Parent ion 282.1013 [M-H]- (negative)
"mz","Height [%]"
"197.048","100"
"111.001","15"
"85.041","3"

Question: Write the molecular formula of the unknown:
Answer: C13H18ClN3O2
Question: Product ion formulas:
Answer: 197.048 C9H10ClN2O-, 111.001 C6H4Cl-, 85.041 C3H5N2O-
Question: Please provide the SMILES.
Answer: CC(C)NC(=O)NCCNC(=O)c1ccc(Cl)cc1
Question: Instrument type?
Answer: Bruker timsTOF Pro 2
Question: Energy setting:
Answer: stepped 20/40/60 eV
Question: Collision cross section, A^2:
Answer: 180.2
